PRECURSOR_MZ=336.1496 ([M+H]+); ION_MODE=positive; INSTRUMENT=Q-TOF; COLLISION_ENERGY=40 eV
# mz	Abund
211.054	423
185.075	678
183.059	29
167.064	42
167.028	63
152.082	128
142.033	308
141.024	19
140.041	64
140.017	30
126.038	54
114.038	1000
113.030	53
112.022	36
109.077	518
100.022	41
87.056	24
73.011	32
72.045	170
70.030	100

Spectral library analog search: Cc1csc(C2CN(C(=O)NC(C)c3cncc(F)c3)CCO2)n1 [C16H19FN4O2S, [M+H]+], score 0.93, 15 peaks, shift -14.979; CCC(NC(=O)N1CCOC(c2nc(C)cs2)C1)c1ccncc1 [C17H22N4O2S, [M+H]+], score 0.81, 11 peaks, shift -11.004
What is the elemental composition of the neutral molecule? C15H21N5O2S
Annotate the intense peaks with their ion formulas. 211.054 C9H11N2O2S+, 185.075 C8H13N2OS+, 142.033 C6H8NOS+, 114.038 C5H8NS+, 109.077 C6H9N2+
Name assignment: 2-(4-methyl-1,3-thiazol-2-yl)-N-[2-(1-methyl-1H-pyrazol-5-yl)ethyl]morpholine-4-carboxamide
Structure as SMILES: Cc1csc(C2CN(C(=O)NCCc3ccnn3C)CCO2)n1
